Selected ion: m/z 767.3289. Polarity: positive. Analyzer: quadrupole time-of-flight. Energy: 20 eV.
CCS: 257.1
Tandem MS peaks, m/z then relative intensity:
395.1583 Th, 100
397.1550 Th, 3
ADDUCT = [2M+Na]+
FORMULA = C20H24N2O5
PRECURSOR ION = C40H48N4NaO10+
RDBE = 10
